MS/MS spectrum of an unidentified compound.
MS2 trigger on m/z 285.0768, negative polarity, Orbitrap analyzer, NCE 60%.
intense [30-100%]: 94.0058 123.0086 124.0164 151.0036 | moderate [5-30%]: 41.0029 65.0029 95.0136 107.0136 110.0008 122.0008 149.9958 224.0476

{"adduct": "[M-H]-", "formula": "C16H14O5", "class": "O-methylated flavonoids", "np_class": "Shikimates and Phenylpropanoids > Flavonoids > Dihydroflavonols", "smiles": "c1ccccc1C1Oc2cc(O)c(OC)cc2C(=O)C1O", "name": "7-Hydroxy-6-methoxydihydroflavonol"}
